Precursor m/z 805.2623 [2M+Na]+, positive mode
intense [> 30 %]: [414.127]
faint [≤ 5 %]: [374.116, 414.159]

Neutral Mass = 391.1368
Formula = C17H16F3N7O
Instrument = Bruker timsTOF Pro 2
Collision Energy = 40 eV
Ccs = 269.9
